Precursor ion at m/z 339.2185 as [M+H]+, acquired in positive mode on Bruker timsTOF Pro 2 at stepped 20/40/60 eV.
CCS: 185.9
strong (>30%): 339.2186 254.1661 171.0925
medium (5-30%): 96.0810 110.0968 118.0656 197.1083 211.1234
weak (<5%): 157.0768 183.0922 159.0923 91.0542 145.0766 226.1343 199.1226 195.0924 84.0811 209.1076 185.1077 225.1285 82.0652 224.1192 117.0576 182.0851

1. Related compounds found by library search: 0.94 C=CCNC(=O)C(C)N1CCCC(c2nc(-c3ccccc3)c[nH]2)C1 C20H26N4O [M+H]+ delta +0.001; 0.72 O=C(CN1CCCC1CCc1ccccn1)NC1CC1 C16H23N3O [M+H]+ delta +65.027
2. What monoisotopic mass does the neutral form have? 338.2107
3. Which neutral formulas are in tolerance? C17H35FOS2 (-0.3 ppm), C20H26N4O (+1.7 ppm), C14H31ClN4O3 (+8.1 ppm), C20H31FOS (+9.6 ppm); 25 CHNOPSFCl formulas within 10 ppm
4. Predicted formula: C20H26N4O
5. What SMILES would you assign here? CC(C(=O)NC1CC1)N1CCCC(c2nc(-c3ccccc3)c[nH]2)C1
6. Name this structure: N-cyclopropyl-2-[3-(4-phenyl-1H-imidazol-2-yl)piperidin-1-yl]propanamide
